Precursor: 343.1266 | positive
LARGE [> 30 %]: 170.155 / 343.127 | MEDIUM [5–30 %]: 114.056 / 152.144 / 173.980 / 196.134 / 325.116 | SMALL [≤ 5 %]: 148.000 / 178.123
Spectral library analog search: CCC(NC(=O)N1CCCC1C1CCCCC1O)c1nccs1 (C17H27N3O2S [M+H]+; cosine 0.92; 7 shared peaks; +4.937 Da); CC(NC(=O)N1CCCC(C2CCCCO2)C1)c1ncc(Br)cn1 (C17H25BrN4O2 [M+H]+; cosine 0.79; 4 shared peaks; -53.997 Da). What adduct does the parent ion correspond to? [M+H]+. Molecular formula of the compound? C14H22N4O2S2. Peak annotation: 325.116 C14H21N4OS2+, 196.134 C11H18NO2+, 173.980 C4H4N3OS2+, 170.155 C10H20NO+, 152.144 C10H18N+. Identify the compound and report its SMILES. CSc1nsc(NC(=O)N2CCCC2C2CCCCC2O)n1. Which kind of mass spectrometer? Bruker timsTOF Pro 2. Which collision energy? 20 eV. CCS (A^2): 178.8.
